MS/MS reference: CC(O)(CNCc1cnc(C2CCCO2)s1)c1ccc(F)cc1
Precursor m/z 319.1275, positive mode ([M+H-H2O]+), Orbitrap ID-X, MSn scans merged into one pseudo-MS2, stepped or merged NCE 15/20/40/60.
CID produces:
strong (>30%): 168.0478 98.0057
medium (5-30%): 240.9878 180.9843 140.0164 135.0678 126.0005 94.0286 70.9949
